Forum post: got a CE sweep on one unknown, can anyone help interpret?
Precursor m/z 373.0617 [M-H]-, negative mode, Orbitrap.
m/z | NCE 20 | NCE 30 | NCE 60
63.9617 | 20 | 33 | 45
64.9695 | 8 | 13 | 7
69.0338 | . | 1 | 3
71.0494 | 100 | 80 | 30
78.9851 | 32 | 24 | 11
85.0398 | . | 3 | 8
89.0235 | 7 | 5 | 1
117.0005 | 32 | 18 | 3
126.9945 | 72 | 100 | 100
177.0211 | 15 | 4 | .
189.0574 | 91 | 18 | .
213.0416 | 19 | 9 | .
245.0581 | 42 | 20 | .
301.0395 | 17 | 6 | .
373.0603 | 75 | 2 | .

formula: C15H19ClN2O5S
smiles: CC(Oc1ccc(Cl)cc1)C(=O)NNC(=O)CC1CCS(=O)(=O)C1
